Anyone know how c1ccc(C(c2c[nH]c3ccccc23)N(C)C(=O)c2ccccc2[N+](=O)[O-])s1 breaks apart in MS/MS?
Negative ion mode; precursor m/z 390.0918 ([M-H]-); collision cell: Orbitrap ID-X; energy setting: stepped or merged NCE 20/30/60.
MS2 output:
45.993, 60 = NO2- | 92.026, 30 | 122.024, 54 | 179.045, 100
